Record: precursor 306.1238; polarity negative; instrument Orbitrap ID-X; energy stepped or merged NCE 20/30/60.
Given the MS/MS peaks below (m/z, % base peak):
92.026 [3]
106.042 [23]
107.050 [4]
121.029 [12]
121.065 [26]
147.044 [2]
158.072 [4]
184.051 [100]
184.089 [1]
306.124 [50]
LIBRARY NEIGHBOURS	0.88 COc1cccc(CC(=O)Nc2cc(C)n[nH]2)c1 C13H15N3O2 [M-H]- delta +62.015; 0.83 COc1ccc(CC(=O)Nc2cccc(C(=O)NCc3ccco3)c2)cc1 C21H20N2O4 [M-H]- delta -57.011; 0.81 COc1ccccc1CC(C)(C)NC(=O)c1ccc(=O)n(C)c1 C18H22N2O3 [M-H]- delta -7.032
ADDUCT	[M-H]-
FORMULA	C18H17N3O2
FRAGMENTS	184.051 C10H6N3O-, 158.072 C9H8N3-, 121.065 C8H9O-, 107.050 C7H7O-
GROUPS	amide, methoxy, benzene ring, pyrazole
SMILES	COc1cccc(CC(=O)Nc2ccc(-c3ccn[nH]3)cc2)c1
NAME	2-(3-methoxyphenyl)-N-[4-(1H-pyrazol-3-yl)phenyl]acetamide
